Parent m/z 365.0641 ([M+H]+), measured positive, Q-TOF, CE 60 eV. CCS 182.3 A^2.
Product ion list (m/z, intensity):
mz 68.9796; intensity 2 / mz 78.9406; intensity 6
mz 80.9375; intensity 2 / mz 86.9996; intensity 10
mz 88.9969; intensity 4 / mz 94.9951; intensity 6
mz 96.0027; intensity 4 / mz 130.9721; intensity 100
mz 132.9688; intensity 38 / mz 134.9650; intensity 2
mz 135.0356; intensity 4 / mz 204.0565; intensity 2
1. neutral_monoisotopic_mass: 364.0561
2. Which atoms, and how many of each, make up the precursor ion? C16H15ClFN4OS+
3. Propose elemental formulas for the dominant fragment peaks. 130.9721 C5H4ClS+; 94.9951 C5H3S+
4. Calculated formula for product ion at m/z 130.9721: C5H4ClS+
5. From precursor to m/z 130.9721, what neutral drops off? C11H11FN4O
6. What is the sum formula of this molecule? C16H14ClFN4OS
7. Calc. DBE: 11
8. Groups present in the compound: amide, benzene ring, thiophene, aryl fluoride, aryl chloride
9. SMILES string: c1(-n2nc(C(=O)N(C)Cc3ccc(Cl)s3)nc2C)ccc(F)cc1
10. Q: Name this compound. N-[(5-chlorothiophen-2-yl)methyl]-1-(4-fluorophenyl)-N,5-dimethyl-1H-1,2,4-triazole-3-carboxamide
